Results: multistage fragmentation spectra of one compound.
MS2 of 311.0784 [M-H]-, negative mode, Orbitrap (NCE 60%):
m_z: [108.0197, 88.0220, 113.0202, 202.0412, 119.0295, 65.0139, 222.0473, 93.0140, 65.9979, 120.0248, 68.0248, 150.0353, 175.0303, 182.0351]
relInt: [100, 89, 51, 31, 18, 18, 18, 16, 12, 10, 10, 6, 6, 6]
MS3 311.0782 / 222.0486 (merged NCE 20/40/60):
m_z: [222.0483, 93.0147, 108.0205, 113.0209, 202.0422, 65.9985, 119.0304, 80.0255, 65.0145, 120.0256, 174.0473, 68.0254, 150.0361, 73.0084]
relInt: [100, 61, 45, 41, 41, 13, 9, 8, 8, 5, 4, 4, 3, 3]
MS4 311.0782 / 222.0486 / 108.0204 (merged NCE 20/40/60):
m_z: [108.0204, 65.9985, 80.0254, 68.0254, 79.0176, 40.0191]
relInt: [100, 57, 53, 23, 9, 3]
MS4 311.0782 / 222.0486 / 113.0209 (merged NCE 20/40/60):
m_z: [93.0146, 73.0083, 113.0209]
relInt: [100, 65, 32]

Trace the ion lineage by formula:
C13H13F2N4OS-, minus C3H7NS gives C10H6F2N3O-, minus C6H4F2 gives C4H2N3O-
C13H13F2N4OS-, minus C3H7NS gives C10H6F2N3O-, minus C4H3N3O gives C6H3F2-
Question: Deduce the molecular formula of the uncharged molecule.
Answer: C13H14F2N4OS
Question: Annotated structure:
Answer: CC(C(N)=S)C(O)(Cn1cncn1)c1cc(F)ccc1F
